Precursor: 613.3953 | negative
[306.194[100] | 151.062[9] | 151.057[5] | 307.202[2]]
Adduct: [2M-H]-
Formula: C15H25N5O2
Fragments: 306.194 C15H24N5O2-, 151.062 C6H7N4O-
Smiles: CCc1nc(CNC(=O)N2CC(COC)(C3CCC3)C2)n[nH]1
Name: 3-cyclobutyl-N-[(5-ethyl-1H-1,2,4-triazol-3-yl)methyl]-3-(methoxymethyl)azetidine-1-carboxamide
Instrument: Bruker timsTOF Pro 2
Collision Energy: 20/40/60 eV combined
Ccs: 258.1
